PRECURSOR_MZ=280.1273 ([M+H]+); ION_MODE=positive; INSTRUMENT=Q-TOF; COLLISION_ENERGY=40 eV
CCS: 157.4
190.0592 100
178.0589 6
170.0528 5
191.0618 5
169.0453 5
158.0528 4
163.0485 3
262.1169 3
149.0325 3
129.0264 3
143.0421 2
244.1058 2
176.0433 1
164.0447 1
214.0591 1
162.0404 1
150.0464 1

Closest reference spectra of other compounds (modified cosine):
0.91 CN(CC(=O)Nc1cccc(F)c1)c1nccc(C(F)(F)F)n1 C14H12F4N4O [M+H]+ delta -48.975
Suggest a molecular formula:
C11H16F3N3O2
Precursor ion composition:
C11H17F3N3O2+
Which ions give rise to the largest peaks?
262.1169 C11H15F3N3O+, 190.0592 C7H7F3N3+, 178.0589 C6H7F3N3+, 170.0528 C7H6F2N3+, 158.0528 C6H6F2N3+
Structure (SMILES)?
CN(CC(C)(CO)CO)c1nccc(C(F)(F)F)n1
What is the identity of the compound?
2-methyl-2-({methyl[4-(trifluoromethyl)pyrimidin-2-yl]amino}methyl)propane-1,3-diol
